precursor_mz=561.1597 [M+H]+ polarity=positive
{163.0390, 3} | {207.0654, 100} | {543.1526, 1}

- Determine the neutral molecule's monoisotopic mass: 560.1530
- Molecular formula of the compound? C27H28O13
- Note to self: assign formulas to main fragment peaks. 207.0654 C11H11O4+, 163.0390 C9H7O3+
- double_bond_equivalents: 14
- Predicted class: Alcohols and polyols
- Biosynthetic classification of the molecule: Shikimates and Phenylpropanoids / Phenylpropanoids (C6-C3) / Cinnamic acids and derivatives
- What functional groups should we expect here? carboxylic acid; ester; phenol; alcohol; methoxy; benzene ring
- Name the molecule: 5-O-caffeoyl-4-O-sinapoylquinic acid
- SMILES: COc1cc(C=CC(=O)OC2C(O)CC(O)(C(=O)O)CC2OC(=O)C=Cc2ccc(O)c(O)c2)cc(OC)c1O
- Which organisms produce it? Gardenia jasminoides
- MS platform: Orbitrap ID-X
- Energy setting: NCE 15%
